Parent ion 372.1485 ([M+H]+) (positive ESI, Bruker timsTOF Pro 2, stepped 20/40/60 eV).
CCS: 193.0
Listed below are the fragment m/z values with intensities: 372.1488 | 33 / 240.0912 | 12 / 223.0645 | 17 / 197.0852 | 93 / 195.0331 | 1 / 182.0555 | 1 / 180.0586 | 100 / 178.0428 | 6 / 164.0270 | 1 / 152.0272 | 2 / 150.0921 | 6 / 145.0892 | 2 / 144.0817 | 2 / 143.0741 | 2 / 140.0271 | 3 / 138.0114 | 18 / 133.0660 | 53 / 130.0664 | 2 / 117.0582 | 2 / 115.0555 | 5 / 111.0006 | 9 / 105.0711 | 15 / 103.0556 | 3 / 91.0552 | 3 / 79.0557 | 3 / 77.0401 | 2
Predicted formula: C20H22ClN3O2. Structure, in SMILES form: c1cccc2c1CC(O)C2NC(=O)NC1CCN(c2cccc(Cl)c2)C1.
